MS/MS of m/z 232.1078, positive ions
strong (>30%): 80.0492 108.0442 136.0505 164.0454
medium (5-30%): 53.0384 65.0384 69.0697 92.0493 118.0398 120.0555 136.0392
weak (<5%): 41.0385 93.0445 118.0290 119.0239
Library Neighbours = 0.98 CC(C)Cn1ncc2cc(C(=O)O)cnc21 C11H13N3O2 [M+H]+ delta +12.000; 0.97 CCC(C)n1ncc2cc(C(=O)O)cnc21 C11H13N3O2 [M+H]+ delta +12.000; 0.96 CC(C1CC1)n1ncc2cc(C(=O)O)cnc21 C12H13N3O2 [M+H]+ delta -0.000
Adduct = [M+H]+
Formula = C12H13N3O2
Smiles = O=C(O)c1cnc2c(cnn2C2CCCC2)c1
Instrument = Orbitrap ID-X
Collision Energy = 60% (normalized)
